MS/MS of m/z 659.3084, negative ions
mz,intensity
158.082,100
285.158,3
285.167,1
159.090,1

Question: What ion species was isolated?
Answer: [2M-H]-
Question: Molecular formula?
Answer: C18H22N2O4
Question: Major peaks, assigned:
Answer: 158.082 C7H12NO3-
Question: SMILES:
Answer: Cn1cc(CC(=O)N(CC(=O)O)C2CCOCC2)c2ccccc21
Question: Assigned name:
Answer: 2-[2-(1-methyl-1H-indol-3-yl)-N-(oxan-4-yl)acetamido]acetic acid
Question: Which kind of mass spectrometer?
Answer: Bruker timsTOF Pro 2
Question: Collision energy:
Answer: 60 eV
Question: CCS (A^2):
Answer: 249.1
